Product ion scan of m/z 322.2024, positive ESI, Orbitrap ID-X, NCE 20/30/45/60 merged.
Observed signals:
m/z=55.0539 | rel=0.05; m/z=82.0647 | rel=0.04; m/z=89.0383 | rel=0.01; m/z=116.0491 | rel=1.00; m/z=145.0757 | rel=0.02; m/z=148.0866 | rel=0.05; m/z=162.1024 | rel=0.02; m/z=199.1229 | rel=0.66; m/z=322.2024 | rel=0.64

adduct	[M+H]+
formula	C19H23N5
smiles	Cc1cnc(N(C)C2CCCN(Cc3cccc(C#N)c3)C2)nc1
